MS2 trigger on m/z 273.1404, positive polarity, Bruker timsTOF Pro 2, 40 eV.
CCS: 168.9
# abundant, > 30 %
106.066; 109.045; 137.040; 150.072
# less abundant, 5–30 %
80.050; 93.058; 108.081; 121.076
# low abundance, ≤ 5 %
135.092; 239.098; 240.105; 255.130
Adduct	[M+H]+
Formula	C16H17FN2O
Precursor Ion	C16H18FN2O+
Smiles	Cc1cc(C(=O)N(C)C(C)c2cccnc2)ccc1F
